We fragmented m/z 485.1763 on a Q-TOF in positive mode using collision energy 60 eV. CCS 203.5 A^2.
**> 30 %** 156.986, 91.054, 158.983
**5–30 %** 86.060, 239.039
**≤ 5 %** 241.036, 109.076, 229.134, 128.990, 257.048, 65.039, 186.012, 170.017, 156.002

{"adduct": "[M+H]+", "neutral_mass": "484.1677", "formula": "C25H26ClFN4O3", "fragments": "156.986 C7H3ClFO+; 91.054 C7H7+; 86.060 C4H8NO+", "smiles": "Cc1nn(Cc2ccccc2)c(C)c1C1COCCN1C(=O)CNC(=O)c1c(F)cccc1Cl", "name": "N-{2-[3-(1-benzyl-3,5-dimethyl-1H-pyrazol-4-yl)morpholin-4-yl]-2-oxoethyl}-2-chloro-6-fluorobenzamide"}
